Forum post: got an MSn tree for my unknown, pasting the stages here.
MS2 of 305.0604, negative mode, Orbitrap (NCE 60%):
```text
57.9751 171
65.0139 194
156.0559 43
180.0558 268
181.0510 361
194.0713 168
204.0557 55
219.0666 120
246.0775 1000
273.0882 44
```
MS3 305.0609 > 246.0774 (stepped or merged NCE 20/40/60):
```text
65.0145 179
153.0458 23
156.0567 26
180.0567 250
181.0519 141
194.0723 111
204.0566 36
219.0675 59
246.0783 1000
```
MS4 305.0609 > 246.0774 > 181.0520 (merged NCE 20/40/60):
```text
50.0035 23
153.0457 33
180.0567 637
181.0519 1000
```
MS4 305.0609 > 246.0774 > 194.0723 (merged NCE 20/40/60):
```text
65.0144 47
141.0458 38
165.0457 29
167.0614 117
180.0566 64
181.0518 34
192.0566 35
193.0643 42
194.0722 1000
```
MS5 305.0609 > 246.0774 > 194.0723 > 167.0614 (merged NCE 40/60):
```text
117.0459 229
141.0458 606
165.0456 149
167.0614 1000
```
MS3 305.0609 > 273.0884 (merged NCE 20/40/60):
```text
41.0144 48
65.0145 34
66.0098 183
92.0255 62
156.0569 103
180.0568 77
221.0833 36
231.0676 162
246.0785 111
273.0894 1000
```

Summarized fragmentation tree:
C15H9N6S- -(CHNS)-> C14H8N5- -(C2N2)-> C12H8N3- -(CHN)-> C11H7N2-
C15H9N6S- -(S)-> C15H9N6-
What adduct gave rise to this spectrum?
[M-H]-
Give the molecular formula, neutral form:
C15H10N6S
Predicted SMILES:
Cc1cc(Sc2ncn[nH]2)n2c(nc3ccccc32)c1C#N
